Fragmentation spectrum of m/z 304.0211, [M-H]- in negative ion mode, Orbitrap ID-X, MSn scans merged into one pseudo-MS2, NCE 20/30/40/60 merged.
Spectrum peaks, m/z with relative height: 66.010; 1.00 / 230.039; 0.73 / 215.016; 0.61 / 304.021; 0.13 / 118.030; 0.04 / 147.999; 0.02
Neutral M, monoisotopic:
305.0293
Fragment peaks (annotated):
230.039 C11H8N3OS-, 215.016 C10H5N3OS-
Any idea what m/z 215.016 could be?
C10H5N3OS-
Lost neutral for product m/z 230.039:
C2H2OS
MolecularFormula:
C13H11N3O2S2
Calculate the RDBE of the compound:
10
Substructures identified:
lactam; methoxy; benzene ring; thiazole
Propose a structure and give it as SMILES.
COc1ccc(-c2csc(N3C(=O)CNC3=S)n2)cc1
